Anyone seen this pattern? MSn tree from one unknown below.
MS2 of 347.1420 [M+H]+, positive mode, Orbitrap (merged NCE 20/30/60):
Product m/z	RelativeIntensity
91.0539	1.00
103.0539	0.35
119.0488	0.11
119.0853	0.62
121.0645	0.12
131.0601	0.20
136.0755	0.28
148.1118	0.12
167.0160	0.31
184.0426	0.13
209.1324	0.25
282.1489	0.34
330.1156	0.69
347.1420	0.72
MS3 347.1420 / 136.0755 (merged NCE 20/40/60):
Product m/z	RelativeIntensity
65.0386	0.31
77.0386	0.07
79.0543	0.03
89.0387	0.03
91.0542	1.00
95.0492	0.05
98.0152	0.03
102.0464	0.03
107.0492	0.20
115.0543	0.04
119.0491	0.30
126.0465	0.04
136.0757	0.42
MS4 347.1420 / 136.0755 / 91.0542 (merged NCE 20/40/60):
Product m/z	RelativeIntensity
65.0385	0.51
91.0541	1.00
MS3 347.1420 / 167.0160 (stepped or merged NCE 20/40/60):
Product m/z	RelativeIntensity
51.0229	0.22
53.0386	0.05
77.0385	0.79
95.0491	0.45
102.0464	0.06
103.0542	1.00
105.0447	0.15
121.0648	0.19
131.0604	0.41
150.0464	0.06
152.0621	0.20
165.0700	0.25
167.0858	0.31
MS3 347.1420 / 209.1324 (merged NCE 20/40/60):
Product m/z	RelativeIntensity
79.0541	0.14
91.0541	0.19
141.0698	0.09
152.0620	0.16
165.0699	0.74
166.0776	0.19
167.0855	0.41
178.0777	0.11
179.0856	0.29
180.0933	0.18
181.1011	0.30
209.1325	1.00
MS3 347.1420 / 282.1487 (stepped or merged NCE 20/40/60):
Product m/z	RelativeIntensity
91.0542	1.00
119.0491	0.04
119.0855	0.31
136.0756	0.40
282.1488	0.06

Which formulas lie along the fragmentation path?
C18H23N2O3S+, minus C10H13NO2S gives C8H10NO+, minus CH3NO gives C7H7+
C18H23N2O3S+, minus C10H16N2O gives C8H7O2S+
Q: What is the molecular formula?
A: C18H22N2O3S
Q: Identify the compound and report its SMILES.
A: CCC(C(=O)NCCc1ccc(S(N)(=O)=O)cc1)c1ccccc1
